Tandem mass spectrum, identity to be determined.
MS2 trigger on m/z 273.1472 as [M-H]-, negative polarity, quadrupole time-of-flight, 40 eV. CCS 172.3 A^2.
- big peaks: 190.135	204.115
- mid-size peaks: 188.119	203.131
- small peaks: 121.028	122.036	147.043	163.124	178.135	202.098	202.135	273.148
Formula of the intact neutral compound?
C13H18N6O
Output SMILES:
O=C(Nc1cc(C2CCCCCC2)[nH]n1)c1c[nH]nn1
